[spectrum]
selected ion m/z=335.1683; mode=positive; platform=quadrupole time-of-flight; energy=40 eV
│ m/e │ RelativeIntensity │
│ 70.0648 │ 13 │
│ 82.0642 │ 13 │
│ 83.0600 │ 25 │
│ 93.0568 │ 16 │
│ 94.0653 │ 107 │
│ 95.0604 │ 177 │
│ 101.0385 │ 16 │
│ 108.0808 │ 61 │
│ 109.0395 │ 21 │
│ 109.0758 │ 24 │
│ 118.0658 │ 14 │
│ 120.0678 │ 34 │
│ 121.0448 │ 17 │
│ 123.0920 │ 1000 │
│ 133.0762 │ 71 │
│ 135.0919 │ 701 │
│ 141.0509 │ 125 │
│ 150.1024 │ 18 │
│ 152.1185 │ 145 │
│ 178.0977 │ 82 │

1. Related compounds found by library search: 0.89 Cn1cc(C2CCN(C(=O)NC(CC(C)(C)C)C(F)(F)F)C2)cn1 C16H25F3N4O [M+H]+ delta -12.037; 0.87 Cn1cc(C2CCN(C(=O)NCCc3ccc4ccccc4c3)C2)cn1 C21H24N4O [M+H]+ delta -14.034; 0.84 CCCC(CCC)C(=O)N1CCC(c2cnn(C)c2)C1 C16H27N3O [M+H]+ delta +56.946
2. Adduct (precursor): [M+H]+
3. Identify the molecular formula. C17H20F2N4O
4. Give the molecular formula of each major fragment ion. 178.0977 C9H12N3O+; 152.1185 C8H14N3+; 141.0509 C8H7F2+; 135.0919 C8H11N2+; 133.0762 C8H9N2+; 123.0920 C7H11N2+; 95.0604 C5H7N2+; 94.0653 C6H8N+
5. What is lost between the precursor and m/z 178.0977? C8H9F2N
6. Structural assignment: Cn1cc(C2CCN(C(=O)NCCc3ccc(F)c(F)c3)C2)cn1
7. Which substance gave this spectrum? N-[2-(3,4-difluorophenyl)ethyl]-3-(1-methyl-1H-pyrazol-4-yl)pyrrolidine-1-carboxamide
